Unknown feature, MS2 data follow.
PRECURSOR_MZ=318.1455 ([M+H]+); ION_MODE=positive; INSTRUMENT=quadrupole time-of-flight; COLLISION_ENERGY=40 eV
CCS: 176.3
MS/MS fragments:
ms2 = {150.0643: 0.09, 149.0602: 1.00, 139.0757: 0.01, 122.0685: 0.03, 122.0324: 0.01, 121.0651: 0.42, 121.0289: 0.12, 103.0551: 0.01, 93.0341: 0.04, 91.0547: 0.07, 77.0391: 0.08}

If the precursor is [M+H]+, then M = 318.1455 - 1.0073 = 317.1382 Da.
We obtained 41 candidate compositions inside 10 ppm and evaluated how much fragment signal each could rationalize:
C9H19N9O2S -0.1 ppm, 100%
C13H20FN3O5 -1.5 ppm, 100%
C16H19N3O4 +2.1 ppm, 100%
C11H20ClN7O2 +4.8 ppm, 100%
C10H20N7O3P +5.4 ppm, 100%
Parsimony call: C16H19N3O4 (+2.1 ppm, RDBE 9) beats C9H19N9O2S, which covers the fragments equally but needs more heteroatom kinds.
Assign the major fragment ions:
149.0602 C9H9O2+, loss of C7H11N3O2
121.0651 C8H9O+, loss of C8H11N3O3
121.0289 C7H5O2+, loss of C9H15N3O2
91.0547 C7H7+, loss of C9H13N3O4
77.0391 C6H5+, loss of C10H15N3O4; phenyl
It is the C16H19N3O4 compound drawn as CCOc1cccc(C(=O)N2CCOCC2c2nnc(C)o2)c1.
